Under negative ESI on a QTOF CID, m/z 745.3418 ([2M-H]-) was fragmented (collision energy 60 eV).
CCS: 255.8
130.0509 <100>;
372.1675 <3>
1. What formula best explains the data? C18H23N5O4
2. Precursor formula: C36H45N10O8-
3. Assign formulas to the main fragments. 372.1675 C18H22N5O4-, 130.0509 C5H8NO3-
4. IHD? 10
5. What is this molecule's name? 4-{2-[1-(4,6-dimethylpyrimidin-2-yl)-3,5-dimethyl-1H-pyrazol-4-yl]acetyl}morpholine-2-carboxylic acid
6. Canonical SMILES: c1(-n2nc(C)c(CC(=O)N3CCOC(C(=O)O)C3)c2C)nc(C)cc(C)n1
